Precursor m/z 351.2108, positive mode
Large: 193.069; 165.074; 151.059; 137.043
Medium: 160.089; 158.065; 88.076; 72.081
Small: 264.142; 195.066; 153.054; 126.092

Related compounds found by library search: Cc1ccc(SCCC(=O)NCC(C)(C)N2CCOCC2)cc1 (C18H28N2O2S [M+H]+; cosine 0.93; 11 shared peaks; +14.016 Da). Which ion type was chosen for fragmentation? [M+H]+. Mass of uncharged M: 350.2028. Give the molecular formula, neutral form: C19H30N2O2S. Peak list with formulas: 193.069 C11H13OS+; 151.059 C9H11S+; 137.043 C8H9S+. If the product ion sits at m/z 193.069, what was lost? C8H18N2O. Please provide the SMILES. Cc1ccc(SCCC(=O)NCC(C)(C)N2CCOCC2)cc1C. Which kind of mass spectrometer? Bruker timsTOF Pro 2. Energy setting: 40 eV. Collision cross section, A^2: 186.0.
